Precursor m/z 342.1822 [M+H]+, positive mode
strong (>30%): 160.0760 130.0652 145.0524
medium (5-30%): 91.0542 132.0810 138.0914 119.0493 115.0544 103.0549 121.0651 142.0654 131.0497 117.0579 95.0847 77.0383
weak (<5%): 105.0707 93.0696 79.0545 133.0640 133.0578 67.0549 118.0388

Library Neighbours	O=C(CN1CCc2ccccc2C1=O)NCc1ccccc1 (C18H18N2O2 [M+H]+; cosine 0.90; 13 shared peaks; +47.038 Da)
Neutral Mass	341.1739
Formula	C19H23N3O3
Fragments	160.0760 C10H10NO+; 145.0524 C9H7NO+; 138.0914 C8H12NO+; 132.0810 C9H10N+; 130.0652 C9H8N+; 119.0493 C8H7O+; 115.0544 C9H7+; 91.0542 C7H7+
Smiles	O=C1CC2(NC(=O)CN3CCc4ccccc4C3=O)CCCCC2N1
Instrument	Bruker timsTOF Pro 2
Collision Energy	60 eV
Ccs	180.8
